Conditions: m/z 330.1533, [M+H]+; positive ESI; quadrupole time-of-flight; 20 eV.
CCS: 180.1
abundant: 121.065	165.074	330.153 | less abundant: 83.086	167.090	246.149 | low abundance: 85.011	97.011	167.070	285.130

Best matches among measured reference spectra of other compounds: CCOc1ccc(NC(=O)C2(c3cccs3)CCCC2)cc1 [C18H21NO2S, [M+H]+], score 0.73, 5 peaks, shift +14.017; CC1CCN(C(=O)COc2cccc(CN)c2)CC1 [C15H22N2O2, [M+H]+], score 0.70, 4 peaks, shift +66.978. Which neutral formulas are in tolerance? C16H24FNO3S (-0.2 ppm), C11H25ClFN5OS (+2.4 ppm), C19H23NO2S (+3.3 ppm), C12H20FN7OS (+7.9 ppm), C11H22ClF2N5O2 (+9.2 ppm); 41 CHNOPSFCl formulas within 10 ppm. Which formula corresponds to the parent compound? C19H23NO2S. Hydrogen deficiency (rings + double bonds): 9. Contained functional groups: amide, methoxy, benzene ring, thiophene. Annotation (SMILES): COc1cccc(CNC(=O)C2(c3cccs3)CCCCC2)c1.
